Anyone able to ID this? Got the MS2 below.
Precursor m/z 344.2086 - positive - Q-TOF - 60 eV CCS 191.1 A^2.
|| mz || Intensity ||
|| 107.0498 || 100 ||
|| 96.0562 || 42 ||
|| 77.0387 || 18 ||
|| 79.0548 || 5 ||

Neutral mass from [M+H]+: 344.2086 - 1.0073 = 343.2013 Da.
Elemental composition C18H25N5O2 (+1.5 ppm, RDBE 9), picked from 29 formulas within 10 ppm.
Which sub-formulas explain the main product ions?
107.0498 C7H7O+, loss of C11H19N5O; hydroxybenzyl
96.0562 C4H6N3+, loss of C14H20N2O2
79.0548 C6H7+, loss of C12H19N5O2
77.0387 C6H5+, loss of C12H21N5O2; phenyl
The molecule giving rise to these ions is C(NC(=O)NC(C)c1nc[nH]n1)c1ccc(OC2CCCCC2)cc1 (C18H25N5O2).
